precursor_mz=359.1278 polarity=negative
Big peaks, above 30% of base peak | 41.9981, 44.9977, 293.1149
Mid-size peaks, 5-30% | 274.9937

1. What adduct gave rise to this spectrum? [M+HCOO]-
2. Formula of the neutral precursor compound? C15H15FN6O
3. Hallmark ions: 41.9981 = cyanate
4. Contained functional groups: urea; pyridine; pyrazole; aryl fluoride
5. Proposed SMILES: Cc1nn(C)c2ncc(NC(=O)NCc3ncccc3F)cc12
6. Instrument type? Orbitrap ID-X
7. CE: 15% (normalized)
